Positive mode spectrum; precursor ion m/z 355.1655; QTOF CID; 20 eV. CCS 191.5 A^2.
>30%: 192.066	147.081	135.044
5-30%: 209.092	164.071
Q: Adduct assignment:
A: [M+H]+
Q: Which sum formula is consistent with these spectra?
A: C20H22N2O4
Q: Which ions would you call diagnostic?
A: 135.044 = methylenedioxybenzyl or methoxybenzoyl
Q: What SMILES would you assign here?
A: COc1ccccc1C(=O)NCC(=O)NC1CCCc2c(O)cccc21
Q: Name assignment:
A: N-(5-hydroxy-1,2,3,4-tetrahydronaphthalen-1-yl)-2-[(2-methoxyphenyl)formamido]acetamide
